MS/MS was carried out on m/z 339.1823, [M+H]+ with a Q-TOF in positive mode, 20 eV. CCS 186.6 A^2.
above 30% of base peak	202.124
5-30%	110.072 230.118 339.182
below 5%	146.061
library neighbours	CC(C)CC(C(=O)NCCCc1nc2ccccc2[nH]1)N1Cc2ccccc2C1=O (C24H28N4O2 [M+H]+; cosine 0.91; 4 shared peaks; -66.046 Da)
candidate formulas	C19H22N4O2 (+2.2 ppm), C11H23F5N4O2 (+2.7 ppm), C16H23F5N2 (-9.2 ppm); 38 CHNOPSFCl formulas within 10 ppm
formula	C19H22N4O2
fragments	230.118 C14H16NO2+; 202.124 C13H16NO+; 110.072 C5H8N3+
rdbe	11
smiles	Cc1nnccc1NC(=O)C(CC(C)C)N1Cc2ccccc2C1=O
